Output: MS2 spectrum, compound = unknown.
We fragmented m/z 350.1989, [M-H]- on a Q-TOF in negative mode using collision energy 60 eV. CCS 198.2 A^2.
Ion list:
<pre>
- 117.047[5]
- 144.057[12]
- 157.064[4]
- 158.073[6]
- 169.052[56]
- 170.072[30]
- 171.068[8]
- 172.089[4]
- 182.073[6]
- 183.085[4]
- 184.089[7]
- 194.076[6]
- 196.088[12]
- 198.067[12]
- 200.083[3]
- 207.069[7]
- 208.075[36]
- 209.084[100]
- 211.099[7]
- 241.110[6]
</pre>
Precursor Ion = C20H24N5O-
Formula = C20H25N5O
Rdbe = 11
Groups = methoxy, tertiary amine, pyridine, pyrrolidine, imidazole
Smiles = CCn1cccc1CN1CC(OC)CC1c1nc(-c2cccnc2)c[nH]1
